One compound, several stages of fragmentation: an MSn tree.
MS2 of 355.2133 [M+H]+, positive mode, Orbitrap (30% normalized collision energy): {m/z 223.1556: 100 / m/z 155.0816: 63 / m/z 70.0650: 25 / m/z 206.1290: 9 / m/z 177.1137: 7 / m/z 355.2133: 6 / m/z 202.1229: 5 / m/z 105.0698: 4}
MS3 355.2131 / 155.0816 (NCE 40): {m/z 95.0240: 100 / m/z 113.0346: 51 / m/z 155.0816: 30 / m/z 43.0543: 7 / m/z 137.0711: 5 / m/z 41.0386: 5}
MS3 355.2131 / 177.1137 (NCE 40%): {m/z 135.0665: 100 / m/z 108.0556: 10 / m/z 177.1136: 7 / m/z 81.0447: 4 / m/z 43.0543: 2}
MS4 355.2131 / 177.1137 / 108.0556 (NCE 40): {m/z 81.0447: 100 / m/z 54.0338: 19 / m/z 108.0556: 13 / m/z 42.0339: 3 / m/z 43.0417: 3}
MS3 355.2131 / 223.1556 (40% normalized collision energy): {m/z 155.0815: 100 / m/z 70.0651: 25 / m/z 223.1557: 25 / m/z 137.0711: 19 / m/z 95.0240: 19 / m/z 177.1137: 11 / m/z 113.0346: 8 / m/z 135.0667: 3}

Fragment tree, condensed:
C20H27N4O2+, minus C13H16N2 gives C7H11N2O2+
C20H27N4O2+, minus C11H14O2 gives C9H13N4+, minus C4H7N gives C5H6N3+
C20H27N4O2+, minus C9H8O gives C11H19N4O+
1. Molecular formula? C20H26N4O2
2. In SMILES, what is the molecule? CC(C)n1cnc(C(=O)NC2CCN(C(=O)CCc3ccccc3)C2)c1
